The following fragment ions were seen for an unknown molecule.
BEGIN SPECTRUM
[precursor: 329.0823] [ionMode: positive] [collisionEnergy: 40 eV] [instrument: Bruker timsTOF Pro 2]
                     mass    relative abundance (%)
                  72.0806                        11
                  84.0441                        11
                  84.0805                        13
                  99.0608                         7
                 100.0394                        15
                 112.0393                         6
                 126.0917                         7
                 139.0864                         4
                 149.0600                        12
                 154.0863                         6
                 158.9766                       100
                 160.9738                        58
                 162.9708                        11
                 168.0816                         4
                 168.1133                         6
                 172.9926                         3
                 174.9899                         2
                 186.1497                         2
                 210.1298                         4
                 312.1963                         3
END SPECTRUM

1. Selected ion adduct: [M+H]+
2. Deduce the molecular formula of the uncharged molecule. C15H18Cl2N2O2
3. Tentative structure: CC(C)(CNC(=O)C1CNC(=O)C1)c1c(Cl)cccc1Cl
